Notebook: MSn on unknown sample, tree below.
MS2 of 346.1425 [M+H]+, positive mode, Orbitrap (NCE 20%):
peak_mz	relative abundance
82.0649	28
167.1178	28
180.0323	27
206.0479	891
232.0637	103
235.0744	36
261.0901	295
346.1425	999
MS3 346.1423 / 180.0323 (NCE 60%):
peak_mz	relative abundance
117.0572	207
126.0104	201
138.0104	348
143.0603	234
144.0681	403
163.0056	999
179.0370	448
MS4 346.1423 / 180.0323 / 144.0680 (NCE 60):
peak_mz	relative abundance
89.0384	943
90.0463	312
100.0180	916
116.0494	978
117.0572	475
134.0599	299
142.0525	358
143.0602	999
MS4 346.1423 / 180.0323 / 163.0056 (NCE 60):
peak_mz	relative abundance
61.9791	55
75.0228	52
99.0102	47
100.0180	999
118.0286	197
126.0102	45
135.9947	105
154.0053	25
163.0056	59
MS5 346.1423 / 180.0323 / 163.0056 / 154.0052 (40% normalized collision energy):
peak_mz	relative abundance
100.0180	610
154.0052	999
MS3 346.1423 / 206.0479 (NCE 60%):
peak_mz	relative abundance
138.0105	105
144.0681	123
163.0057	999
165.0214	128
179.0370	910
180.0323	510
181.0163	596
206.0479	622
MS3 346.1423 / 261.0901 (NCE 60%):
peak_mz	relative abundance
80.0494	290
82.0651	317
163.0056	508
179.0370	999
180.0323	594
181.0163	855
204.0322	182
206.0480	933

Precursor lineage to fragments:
C17H21ClN5O+, minus C9H14N2O gives C8H7ClN3+, minus H3N gives C8H4ClN2+
C17H21ClN5O+, minus C7H12N2O gives C10H9ClN3+
C17H21ClN5O+, minus C4H7NO gives C13H14ClN4+
1. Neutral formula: C17H20ClN5O
2. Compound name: 2-[4-(6-chloro-1,8-naphthyridin-2-yl)piperazin-1-yl]-N-cyclopropylacetamide
3. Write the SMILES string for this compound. C1CC1NC(=O)CN1CCN(c2ccc3cc(Cl)cnc3n2)CC1
